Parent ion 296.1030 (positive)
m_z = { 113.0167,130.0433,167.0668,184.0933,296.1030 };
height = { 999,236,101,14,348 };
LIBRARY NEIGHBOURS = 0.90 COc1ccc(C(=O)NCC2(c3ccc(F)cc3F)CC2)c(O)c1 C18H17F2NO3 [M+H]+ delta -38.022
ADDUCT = [M+H]+
FORMULA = C14H15F2N3S
CLASS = Tetralins
GROUPS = primary amine, benzene ring, imidazole, aryl fluoride
SMILES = NCc1c[nH]c(=S)n1C1CCc2c(F)cc(F)cc2C1
NAME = Nepicastat
INSTRUMENT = Orbitrap ID-X
COLLISION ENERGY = NCE 20
